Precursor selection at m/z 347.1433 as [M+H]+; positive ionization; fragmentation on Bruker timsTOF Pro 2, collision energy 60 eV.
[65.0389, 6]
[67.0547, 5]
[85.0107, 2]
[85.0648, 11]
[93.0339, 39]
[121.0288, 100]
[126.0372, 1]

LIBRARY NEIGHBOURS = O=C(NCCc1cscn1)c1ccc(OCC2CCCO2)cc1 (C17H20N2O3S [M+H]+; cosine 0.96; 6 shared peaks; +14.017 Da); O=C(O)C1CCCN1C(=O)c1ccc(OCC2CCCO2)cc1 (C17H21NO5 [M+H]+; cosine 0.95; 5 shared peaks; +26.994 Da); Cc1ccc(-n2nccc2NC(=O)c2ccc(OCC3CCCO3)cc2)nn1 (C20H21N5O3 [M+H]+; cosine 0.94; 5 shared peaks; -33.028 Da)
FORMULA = C18H22N2O3S
PRECURSOR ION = C18H23N2O3S+
GROUPS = amide; benzene ring; thiazole
SMILES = Cc1nc(CCNC(=O)c2ccc(OCC3CCCO3)cc2)cs1
NAME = N-[2-(2-methyl-1,3-thiazol-4-yl)ethyl]-4-[(oxolan-2-yl)methoxy]benzamide
